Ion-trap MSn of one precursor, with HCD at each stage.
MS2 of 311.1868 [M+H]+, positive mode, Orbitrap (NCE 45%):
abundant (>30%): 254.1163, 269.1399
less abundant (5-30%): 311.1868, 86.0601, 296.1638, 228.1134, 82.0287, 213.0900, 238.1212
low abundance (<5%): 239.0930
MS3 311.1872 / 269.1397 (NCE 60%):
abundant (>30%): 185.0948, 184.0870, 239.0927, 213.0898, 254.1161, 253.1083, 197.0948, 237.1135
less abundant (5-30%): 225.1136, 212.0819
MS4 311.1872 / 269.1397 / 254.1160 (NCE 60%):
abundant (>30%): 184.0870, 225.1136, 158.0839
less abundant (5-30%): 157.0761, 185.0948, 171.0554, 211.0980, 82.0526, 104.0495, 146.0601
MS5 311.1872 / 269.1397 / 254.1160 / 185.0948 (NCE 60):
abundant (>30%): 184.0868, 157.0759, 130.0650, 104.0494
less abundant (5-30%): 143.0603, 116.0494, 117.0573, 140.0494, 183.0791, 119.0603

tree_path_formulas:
C18H23N4O+, minus C3H6 gives C15H17N4O+, minus CH3 gives C14H14N4O+, minus C3H3NO gives C11H11N3+
FORMULA	C18H22N4O
SMILES	COc1ccccc1-c1c(C)nn2c(NC(C)C)cc(C)nc12
